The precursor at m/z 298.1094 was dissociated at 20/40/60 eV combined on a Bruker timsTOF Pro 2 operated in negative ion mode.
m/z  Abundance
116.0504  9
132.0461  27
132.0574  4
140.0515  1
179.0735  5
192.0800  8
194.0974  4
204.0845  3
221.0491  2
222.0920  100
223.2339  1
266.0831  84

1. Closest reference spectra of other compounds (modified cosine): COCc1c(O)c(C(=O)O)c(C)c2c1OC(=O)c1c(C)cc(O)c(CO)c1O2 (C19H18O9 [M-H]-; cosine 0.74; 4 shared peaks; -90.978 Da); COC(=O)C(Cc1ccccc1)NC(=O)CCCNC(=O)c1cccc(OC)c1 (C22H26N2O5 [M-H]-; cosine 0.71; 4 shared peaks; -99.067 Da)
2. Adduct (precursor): [M-H]-
3. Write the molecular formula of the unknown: C17H17NO4
4. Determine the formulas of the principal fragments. 266.0831 C16H12NO3-, 222.0920 C15H12NO-, 194.0974 C14H12N-, 132.0574 C9H8O-, 132.0461 C8H6NO-, 116.0504 C8H6N-
5. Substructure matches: ester; amide; methoxy; benzene ring; furan
6. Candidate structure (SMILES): COC(=O)Cc1ccccc1NC(=O)c1ccoc1C1CC1
